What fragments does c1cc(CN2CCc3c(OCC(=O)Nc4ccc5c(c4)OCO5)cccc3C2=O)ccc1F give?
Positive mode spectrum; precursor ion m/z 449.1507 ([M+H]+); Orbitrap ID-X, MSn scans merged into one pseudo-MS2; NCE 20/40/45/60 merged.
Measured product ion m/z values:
high (> 30 %): 83.0290, 109.0446 [C7H6F+], 449.1500 [C25H22FN2O5+] | mid (5–30 %): 57.0134, 59.0291, 63.0228 [C5H3+] | low (≤ 5 %): 89.0384 [C7H5+], 135.0439 [C8H7O2+], 150.0547 [C8H8NO2+], 176.0706 [C10H10NO2+], 269.0413, 353.1130 [C19H17N2O5+]
